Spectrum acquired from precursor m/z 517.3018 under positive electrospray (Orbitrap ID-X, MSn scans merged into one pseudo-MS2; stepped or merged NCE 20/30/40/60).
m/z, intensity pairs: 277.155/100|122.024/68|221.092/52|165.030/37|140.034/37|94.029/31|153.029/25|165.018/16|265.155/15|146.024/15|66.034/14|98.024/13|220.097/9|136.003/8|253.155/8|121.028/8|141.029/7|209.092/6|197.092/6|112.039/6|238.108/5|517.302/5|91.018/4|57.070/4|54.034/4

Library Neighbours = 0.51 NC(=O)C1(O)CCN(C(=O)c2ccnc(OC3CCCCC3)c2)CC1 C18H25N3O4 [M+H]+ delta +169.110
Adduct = [M+H]+
Candidate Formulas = C27H40N4O6 (-0.5 ppm), C23H36F4N8O (-0.6 ppm), C28H41FN4O2S (+2.1 ppm); 87 CHNOPSFCl formulas within 5 ppm
Formula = C27H40N4O6
Precursor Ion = C27H41N4O6+
Fragments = 277.155 C15H21N2O3+, 265.155 C14H21N2O3+, 221.092 C11H13N2O3+, 122.024 C6H4NO2+, 94.029 C5H4NO+
Smiles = CCCCN1C(=O)C(=CC=CC2C(=O)N(CCCC)C(=O)N(CCCC)C2=O)C(=O)N(CCCC)C1=O
Name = DiBAC4(3)
